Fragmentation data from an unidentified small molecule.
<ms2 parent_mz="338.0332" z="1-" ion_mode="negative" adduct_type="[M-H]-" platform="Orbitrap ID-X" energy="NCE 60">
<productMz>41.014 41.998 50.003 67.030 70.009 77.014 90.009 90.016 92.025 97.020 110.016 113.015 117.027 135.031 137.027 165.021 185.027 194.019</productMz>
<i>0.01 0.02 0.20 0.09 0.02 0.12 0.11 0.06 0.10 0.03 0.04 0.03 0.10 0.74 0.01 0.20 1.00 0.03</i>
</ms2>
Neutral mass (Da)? 339.0402
Give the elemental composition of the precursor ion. C13H7F3N5OS-
MolecularFormula: C13H8F3N5OS
Contained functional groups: amide; benzene ring; pyrazole; aryl fluoride
Translate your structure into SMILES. O=C(Nc1nc(-c2ccc(F)cc2)ns1)c1ccn(C(F)F)n1
